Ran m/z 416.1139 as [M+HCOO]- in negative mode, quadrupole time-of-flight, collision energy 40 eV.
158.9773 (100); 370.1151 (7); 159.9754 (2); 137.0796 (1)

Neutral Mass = 371.1167
Formula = C17H23Cl2N3O2
Fragments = 158.9773 C7H5Cl2-
Rdbe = 7
Smiles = c1cc(CC(=O)NC2CCN(CC(=O)N(C)C)CC2)cc(Cl)c1Cl
